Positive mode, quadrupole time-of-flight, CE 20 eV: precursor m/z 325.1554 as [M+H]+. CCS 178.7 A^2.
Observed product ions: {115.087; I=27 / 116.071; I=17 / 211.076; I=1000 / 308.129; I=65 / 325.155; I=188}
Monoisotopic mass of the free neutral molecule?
324.1474
Possible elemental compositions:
C19H20N2O3 (+2.3 ppm), C17H22F2N2S (+2.9 ppm), C14H26FO5P (-6.4 ppm), C12H25N2O6P (+9.6 ppm); 42 CHNOPSFCl formulas within 10 ppm
From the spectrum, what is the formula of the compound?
C19H20N2O3
Interpreted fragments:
308.129 C19H18NO3+, 211.076 C14H11O2+
Substance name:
5-benzyl-2-hydroxy-N-(6-oxopiperidin-3-yl)benzamide
Structure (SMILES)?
O=C1CCC(NC(=O)c2cc(Cc3ccccc3)ccc2O)CN1
